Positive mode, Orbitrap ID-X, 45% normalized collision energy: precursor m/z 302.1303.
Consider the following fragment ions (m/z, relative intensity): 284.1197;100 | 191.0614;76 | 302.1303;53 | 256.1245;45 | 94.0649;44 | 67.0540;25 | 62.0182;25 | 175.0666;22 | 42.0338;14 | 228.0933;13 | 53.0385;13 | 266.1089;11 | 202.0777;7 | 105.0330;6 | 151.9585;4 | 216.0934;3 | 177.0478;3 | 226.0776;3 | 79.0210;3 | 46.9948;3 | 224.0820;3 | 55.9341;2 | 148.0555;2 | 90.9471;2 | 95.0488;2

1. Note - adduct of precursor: [M+H]+
2. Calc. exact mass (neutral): 301.1227
3. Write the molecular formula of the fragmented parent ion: C16H17FN3O2+
4. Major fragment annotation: 284.1197 C16H15FN3O+; 256.1245 C15H15FN3+; 94.0649 C6H8N+
5. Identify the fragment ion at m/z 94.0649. C6H8N+
6. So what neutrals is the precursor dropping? H2O (water) to 284.1197, CH2O2 (formic acid (or H2O + CO)) to 256.1245
7. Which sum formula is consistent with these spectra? C16H16FN3O2
8. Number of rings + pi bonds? 10
9. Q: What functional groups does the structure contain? carboxylic acid, benzene ring, piperidine, aryl fluoride
10. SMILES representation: O=C(O)C1CCCN(c2ccc(-c3ccc(F)cc3)nn2)C1
